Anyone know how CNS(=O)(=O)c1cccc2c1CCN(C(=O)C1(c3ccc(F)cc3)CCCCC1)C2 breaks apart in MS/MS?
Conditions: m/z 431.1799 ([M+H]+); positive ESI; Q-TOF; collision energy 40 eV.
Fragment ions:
> 30 %:
109.0453 [C7H6F+] 177.1086 [C12H14F+] 431.1817 [C23H28FN2O3S+]
5–30 %:
197.0770 211.0926 103.0547 [C8H7+] 255.0834 160.0765 253.0651 117.0708 335.1448 336.1766 [C22H23FNO+] 254.0986 308.1812 [C21H23FN+] 226.1043 [C15H13FN+] 227.0861
CCS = 196.7
